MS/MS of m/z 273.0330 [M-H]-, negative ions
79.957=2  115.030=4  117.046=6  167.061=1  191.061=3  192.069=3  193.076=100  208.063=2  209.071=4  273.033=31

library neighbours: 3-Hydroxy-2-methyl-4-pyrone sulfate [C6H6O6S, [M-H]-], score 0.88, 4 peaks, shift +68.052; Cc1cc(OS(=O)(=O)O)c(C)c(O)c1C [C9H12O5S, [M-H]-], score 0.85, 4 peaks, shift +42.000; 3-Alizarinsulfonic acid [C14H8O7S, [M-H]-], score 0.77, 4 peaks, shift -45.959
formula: C13H10N2O3S
fragments: 193.076 C13H9N2-, 117.046 C7H5N2-, 115.030 C7H3N2-
name: Ensulizole
smiles: O=S(=O)(O)c1ccc2nc(-c3ccccc3)[nH]c2c1
instrument: Orbitrap ID-X, MSn scans merged into one pseudo-MS2
collision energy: NCE 20/40/45/60 merged
